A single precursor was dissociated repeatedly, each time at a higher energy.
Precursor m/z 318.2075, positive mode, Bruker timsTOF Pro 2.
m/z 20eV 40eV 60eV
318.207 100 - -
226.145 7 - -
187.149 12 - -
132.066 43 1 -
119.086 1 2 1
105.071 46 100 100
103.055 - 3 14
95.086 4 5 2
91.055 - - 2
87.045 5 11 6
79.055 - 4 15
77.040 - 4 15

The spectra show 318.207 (C19H28NO3+) as the strongest signal at low energy, with 105.071 (C8H9+) taking its place at high energy.
Which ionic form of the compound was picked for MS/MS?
[M+H]+
Identify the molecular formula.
C19H27NO3
SMILES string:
Cc1cccc(C2(CNC(=O)C3COCCO3)CCCCC2)c1
What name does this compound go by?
N-{[1-(3-methylphenyl)cyclohexyl]methyl}-1,4-dioxane-2-carboxamide
